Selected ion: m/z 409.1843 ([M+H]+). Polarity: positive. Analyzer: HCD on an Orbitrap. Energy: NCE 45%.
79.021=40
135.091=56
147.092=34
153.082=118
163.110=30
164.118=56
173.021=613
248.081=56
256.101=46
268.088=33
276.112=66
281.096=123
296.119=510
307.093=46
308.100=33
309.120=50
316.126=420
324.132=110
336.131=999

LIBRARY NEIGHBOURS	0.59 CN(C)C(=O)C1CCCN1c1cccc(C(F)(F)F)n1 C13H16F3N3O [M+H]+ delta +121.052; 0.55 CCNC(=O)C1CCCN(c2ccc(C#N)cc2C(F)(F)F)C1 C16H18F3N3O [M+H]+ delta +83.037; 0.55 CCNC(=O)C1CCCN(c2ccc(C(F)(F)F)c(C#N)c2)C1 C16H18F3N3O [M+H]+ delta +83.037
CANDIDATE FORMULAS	C14H25FN6O7 (+0.4 ppm), C20H23F3N4O2 (-0.7 ppm), C18H34ClN2O2PS (+0.8 ppm), C16H32Cl2F2N2O3 (+3.0 ppm); 65 CHNOPSFCl formulas within 5 ppm
FORMULA	C20H23F3N4O2
FRAGMENTS	336.131 C17H17F3N3O+, 324.132 C16H17F3N3O+, 316.126 C17H16F2N3O+, 296.119 C17H15FN3O+, 173.021 C8H4F3O+
SMILES	C(C)C(=O)NCc1nc2c(n1CC)CN(C(=O)c1ccccc1C(F)(F)F)CC2
